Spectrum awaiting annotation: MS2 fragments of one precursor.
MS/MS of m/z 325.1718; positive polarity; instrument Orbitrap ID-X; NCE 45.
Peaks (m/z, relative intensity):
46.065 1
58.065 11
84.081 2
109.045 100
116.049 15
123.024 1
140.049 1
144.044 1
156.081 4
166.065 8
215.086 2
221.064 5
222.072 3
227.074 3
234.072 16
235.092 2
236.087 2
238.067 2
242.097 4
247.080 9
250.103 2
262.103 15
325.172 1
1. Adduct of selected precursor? [M+H]+
2. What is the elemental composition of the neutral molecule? C20H21FN2O
3. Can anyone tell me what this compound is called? Escitalopram
4. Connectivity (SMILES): CN(C)CCCC1(c2ccc(F)cc2)OCc2cc(C#N)ccc21
